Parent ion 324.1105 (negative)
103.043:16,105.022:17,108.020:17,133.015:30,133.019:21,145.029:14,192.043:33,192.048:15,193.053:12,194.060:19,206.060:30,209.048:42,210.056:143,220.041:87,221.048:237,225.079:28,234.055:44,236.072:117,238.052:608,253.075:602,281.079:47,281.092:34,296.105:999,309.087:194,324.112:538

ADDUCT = [M-H]-
FORMULA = C16H15N5O3
FRAGMENTS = 309.087 C15H11N5O3-; 238.052 C14H8NO3-; 210.056 C13H8NO2-
SMILES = COc1cccc(C(=O)Nc2cccc(-c3nnn[nH]3)c2)c1OC
INSTRUMENT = Bruker timsTOF Pro 2
COLLISION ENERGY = stepped 20/40/60 eV
CCS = 183.1
